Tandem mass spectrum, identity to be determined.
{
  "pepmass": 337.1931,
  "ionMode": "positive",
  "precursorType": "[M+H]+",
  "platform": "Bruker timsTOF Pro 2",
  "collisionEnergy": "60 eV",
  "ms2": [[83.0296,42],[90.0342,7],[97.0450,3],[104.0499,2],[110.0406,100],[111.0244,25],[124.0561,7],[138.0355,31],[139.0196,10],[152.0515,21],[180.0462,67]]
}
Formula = C18H25FN2O3
Smiles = C1CN(C(=O)c2cc(NC(C)=O)ccc2F)CCC1OCC(C)C
